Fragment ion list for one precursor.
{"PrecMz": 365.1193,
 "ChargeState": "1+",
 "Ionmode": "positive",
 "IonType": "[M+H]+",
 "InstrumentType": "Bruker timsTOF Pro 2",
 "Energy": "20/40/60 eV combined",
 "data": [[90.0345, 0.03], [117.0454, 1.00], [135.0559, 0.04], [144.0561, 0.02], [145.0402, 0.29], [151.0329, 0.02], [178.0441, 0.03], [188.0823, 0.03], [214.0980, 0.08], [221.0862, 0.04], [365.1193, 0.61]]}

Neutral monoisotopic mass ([M+H]+): 365.1193 - 1.0073 = 364.1120 Da
formula_candidates=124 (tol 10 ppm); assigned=C18H16N6OS; error=+3.8 ppm; rdbe=14
Interpreting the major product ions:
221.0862 C10H13N4S+, loss of C8H4N2O
214.0980 C12H12N3O+, loss of C6H5N3S
145.0402 C8H5N2O+, loss of C10H12N4S
117.0454 C7H5N2+, loss of C11H12N4OS
Confirmed: c1nc(N2CCN(C(=O)c3ccc4cc[nH]c4n3)CC2)c2sccc2n1 (C18H16N6OS).
